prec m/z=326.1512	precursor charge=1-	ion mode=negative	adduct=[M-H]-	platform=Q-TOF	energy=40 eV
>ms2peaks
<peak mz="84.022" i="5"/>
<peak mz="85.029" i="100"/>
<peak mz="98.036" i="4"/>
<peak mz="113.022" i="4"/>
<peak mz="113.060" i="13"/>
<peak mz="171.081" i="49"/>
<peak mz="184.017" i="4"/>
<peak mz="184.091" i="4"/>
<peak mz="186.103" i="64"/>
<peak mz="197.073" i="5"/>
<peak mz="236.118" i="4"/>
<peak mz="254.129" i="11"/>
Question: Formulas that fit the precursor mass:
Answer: C9H23FN7O3P (+0.2 ppm), C18H21N3O3 (+0.6 ppm), C11H21N9OS (-1.5 ppm), C11H27ClN5O2P (-1.9 ppm); 37 CHNOPSFCl formulas within 10 ppm
Question: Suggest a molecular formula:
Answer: C18H21N3O3
Question: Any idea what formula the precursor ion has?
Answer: C18H20N3O3-
Question: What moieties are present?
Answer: ester; amide; benzene ring; pyrazole
Question: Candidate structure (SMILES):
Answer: CCOC(=O)C1(C(=O)Nc2cc(-c3ccccc3C)nn2C)CC1
